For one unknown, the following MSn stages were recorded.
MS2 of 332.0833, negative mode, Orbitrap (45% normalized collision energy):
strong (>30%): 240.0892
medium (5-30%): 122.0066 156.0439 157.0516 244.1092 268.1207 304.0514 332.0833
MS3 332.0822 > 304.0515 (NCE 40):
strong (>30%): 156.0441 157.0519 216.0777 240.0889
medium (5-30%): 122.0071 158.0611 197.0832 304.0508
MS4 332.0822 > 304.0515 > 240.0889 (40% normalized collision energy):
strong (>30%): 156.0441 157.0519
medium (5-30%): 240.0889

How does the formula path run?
C14H14N5O3S- -(C2H4)-> C12H10N5O3S- -(O2S)-> C12H10N5O-
Q: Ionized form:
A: [M-H]-
Q: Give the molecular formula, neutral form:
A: C14H15N5O3S
Q: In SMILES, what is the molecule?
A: CC1(NC(=O)c2ccc3c(c2)S(=O)(=O)Nc2ncnn2-3)CCC1
